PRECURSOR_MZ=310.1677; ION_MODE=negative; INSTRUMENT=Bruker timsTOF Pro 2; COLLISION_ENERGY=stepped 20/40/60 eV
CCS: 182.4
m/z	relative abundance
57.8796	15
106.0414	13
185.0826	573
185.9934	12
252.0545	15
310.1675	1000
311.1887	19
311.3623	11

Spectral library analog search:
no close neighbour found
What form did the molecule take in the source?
[M-H]-
What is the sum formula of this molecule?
C17H21N5O
Loss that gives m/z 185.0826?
C7H11NO
Compound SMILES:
Cc1cc(NCC2CCN(C)C(=O)C2)nc(-c2ccccn2)n1
